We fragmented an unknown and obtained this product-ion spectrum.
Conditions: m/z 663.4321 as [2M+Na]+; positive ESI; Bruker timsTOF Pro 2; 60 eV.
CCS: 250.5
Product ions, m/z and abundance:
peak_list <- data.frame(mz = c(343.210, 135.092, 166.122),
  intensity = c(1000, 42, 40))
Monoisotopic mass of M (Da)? 320.2212. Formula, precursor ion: C34H56N8NaO4+. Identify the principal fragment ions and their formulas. 343.210 C17H28N4NaO2+, 135.092 C8H11N2+. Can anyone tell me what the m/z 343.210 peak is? C17H28N4NaO2+. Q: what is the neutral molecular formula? C17H28N4O2. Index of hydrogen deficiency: 6. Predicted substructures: methoxy, urea, pyridine. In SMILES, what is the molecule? COCC1CCCN(C(=O)NCc2cccnc2N(C)C)CC1. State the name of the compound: N-{[2-(dimethylamino)pyridin-3-yl]methyl}-4-(methoxymethyl)azepane-1-carboxamide.
